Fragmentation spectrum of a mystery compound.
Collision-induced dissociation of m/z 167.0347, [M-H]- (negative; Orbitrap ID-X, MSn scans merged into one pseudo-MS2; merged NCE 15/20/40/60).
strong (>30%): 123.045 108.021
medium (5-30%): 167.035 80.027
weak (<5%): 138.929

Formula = C8H8O4
Np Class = Shikimates and Phenylpropanoids / Phenolic acids (C6-C1) / Simple phenolic acids
Smiles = COc1cccc(O)c1C(=O)O
Name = 2-Hydroxy-6-methoxybenzoic acid
